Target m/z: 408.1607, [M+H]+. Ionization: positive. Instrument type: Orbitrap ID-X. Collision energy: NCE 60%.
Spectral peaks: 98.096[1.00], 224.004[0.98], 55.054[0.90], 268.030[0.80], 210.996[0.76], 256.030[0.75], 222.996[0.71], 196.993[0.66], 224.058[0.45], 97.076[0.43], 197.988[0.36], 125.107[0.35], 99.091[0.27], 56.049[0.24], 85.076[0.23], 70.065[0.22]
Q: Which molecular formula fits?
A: C19H26ClN5OS
Q: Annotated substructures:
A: tertiary amine, aniline nitrogen, piperazine, morpholine, thiophene, pyrimidine, aryl chloride
Q: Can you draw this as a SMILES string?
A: Clc1nc(N2CCOCC2)c2sc(CN3CCN(CC4CC4)CC3)cc2n1
